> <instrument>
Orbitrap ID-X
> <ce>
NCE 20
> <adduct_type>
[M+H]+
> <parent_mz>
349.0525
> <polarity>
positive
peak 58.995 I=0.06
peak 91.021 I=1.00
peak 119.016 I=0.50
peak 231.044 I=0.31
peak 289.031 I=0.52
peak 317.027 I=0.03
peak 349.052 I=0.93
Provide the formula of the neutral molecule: C15H13ClN4O2S
Canonical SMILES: COC(=O)C(C)Sc1ccc2nnc(-c3ccc(Cl)cc3)n2n1
